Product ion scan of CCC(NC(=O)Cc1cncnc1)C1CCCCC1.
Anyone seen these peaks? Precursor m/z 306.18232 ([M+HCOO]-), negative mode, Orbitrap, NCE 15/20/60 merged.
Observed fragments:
44.99771 100; 93.04531 7 = C5H5N2-; 260.17664 6 = C15H22N3O-
